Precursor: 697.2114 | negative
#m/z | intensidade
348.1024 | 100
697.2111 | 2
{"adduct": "[2M-H]-", "formula": "C16H19N3O4S", "fragments": "348.1024 C16H18N3O4S-", "rdbe": "9", "instrument": "Bruker timsTOF Pro 2", "collision_energy": "20 eV", "ccs": "247.7"}
